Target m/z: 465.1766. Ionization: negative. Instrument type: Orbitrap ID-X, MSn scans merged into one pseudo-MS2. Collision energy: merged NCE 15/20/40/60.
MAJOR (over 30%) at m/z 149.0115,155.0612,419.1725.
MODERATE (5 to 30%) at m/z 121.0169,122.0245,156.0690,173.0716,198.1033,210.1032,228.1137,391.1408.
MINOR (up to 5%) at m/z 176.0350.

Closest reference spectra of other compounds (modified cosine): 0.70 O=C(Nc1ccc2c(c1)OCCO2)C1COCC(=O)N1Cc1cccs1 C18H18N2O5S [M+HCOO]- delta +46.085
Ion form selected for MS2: [M+HCOO]-
Determine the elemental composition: C23H24N4O4
Losses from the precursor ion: CH2O2 (formic acid from the adduct) to 419.1725
Suggested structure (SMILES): O=C(Cn1cc(-c2ccccc2)c(N2CCOCC2)n1)Nc1ccc2c(c1)OCCO2
